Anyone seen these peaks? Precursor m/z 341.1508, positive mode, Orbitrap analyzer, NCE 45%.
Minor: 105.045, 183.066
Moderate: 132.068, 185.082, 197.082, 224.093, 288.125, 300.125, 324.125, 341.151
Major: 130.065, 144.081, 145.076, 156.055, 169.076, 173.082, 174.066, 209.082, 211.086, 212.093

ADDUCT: [M+H]+
FRAGMENTS: 212.093 C11H10N5+, 144.081 C10H10N+, 130.065 C9H8N+
FORMULA: C20H16N6
SMILES: c1ccc(-c2ccnc3nc(CCc4c[nH]c5ccccc45)nn23)nc1
